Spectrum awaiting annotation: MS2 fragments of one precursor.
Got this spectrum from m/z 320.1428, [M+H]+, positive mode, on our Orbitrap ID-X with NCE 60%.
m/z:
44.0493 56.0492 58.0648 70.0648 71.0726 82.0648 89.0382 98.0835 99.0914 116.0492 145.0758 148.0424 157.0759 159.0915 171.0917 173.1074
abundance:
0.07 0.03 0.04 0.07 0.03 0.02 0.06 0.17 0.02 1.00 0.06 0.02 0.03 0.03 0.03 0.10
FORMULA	C16H21N3O2S
SMILES	N#Cc1cccc(CN2CCCN(S(=O)(=O)C3CC3)CC2)c1
